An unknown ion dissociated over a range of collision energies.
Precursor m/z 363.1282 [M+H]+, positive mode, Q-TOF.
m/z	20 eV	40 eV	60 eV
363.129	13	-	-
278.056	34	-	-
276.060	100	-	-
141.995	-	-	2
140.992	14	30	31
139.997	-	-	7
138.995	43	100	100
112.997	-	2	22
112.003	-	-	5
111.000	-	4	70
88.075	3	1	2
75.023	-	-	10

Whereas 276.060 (C15H12ClFNO+) is the most intense fragment under gentle conditions, 138.995 (C7H4ClO+) prevails under harsh ones.
Q: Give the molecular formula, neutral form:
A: C19H20ClFN2O2
Q: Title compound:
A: 2-chloro-N-[2-(4-fluorophenyl)-2-(morpholin-4-yl)ethyl]benzamide
Q: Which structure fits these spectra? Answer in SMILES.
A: C1COCCN1C(CNC(=O)c1ccccc1Cl)c1ccc(F)cc1
